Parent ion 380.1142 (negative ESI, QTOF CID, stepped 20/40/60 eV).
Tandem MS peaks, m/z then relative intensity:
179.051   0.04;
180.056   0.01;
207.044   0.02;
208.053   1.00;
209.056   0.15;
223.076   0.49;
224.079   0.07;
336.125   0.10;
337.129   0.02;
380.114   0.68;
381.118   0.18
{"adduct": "[M-H]-", "neutral_mass": "381.1212", "precursor_ion": "C21H18NO6-", "fragments": "336.125 C20H18NO4-, 223.076 C15H11O2-, 208.053 C14H8O2-, 179.051 C13H7O-", "neutral_losses": "CO2 (carbon dioxide) to 336.125", "formula": "C21H19NO6", "rdbe": "13", "groups": "carboxylic acid; amide; methoxy; benzene ring; morpholine; furan", "smiles": "COc1ccc2c(-c3ccccc3)c(C(=O)N3CCOC(C(=O)O)C3)oc2c1", "name": "4-(6-methoxy-3-phenyl-1-benzofuran-2-carbonyl)morpholine-2-carboxylic acid"}
